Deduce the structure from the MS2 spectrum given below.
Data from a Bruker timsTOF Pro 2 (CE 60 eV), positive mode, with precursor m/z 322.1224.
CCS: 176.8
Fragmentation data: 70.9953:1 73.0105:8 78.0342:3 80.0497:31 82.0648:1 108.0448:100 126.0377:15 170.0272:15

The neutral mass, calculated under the [M+H]+ assumption, is 322.1224 - 1.0073 = 321.1151 Da.
Accurate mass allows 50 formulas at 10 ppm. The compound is C15H19N3O3S (+1.3 ppm, 8 rings plus double bonds).
Taking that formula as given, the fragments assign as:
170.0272 C7H8NO2S+, loss of C8H12N2O
126.0377 C6H8NS+, loss of C9H12N2O3
108.0448 C6H6NO+, loss of C9H14N2O2S
80.0497 C5H6N+, loss of C10H14N2O3S
The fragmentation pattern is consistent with CCOC(=O)c1sc(C(C)NC(=O)c2cccn2C)nc1C, formula C15H19N3O3S.
